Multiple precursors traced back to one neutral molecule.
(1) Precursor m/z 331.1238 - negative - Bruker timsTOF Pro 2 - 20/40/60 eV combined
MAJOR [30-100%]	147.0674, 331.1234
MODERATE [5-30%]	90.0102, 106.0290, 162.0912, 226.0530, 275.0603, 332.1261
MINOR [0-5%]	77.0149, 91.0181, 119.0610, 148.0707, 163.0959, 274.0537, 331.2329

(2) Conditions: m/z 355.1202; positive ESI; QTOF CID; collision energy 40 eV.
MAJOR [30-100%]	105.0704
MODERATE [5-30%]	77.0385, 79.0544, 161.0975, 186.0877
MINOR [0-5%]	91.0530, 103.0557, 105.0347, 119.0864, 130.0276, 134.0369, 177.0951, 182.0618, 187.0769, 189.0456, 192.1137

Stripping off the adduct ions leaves 332.1311 from 331.1238 as [M-H]-; 332.1310 from 355.1202 as [M+Na]+.
1. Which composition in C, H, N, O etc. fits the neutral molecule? C16H20N4O2S
2. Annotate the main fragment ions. from the [M+Na]+ precursor, 105.0704 C8H9+, 79.0544 C6H7+, 77.0385 C6H5+
3. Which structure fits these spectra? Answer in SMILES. Cc1cccc(CS(=O)(=O)Nc2nn(C(C)(C)C)cc2C#N)c1
